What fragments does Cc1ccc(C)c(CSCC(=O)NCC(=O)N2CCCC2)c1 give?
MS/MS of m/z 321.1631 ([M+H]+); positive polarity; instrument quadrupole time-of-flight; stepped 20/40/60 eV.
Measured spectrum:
+ (0-5%): [77.039 [C6H5+] 103.055 [C8H7+] 104.062 [C8H8+] 117.070 [C9H9+] 250.090 [C13H16NO2S+] 321.163 [C17H25N2O2S+]]
++ (5-30%): [72.081 [C4H10N+] 91.054 [C7H7+] 129.103 [C6H13N2O+]]
+++ (30-100%): [119.086 [C9H11+]]
